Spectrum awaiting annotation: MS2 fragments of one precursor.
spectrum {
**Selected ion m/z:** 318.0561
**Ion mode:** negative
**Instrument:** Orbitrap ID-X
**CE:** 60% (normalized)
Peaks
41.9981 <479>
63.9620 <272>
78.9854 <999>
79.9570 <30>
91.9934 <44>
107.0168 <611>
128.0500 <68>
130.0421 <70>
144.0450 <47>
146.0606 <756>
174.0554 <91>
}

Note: [M+Cl]- assumed; M = 318.0561 - 34.9694 = 283.0867 Da.
Filtering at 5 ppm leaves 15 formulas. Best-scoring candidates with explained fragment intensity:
C7H18N5O3PS -0.3 ppm, 100%
C8H18ClN5O2S -1.0 ppm, 73%
C13H17NO4S -4.0 ppm, 100%
Tie-break: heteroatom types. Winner C13H17NO4S (-4.0 ppm, RDBE 6); runner-up C7H18N5O3PS needs more element kinds.
Interpreting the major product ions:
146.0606 C9H8NO-, loss of C4H9ClO3S
107.0168 C3H7O2S-, loss of C10H10ClNO2
78.9854 CH3O2S-, loss of C12H14ClNO2
63.9620 O2S-, loss of C13H17ClNO2
41.9981 CNO-, loss of C12H17ClO3S; cyanate
Assigned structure C1c2ccccc2C(NC(=O)C(C)S(C)(=O)=O)C1O; molecular formula C13H17NO4S.
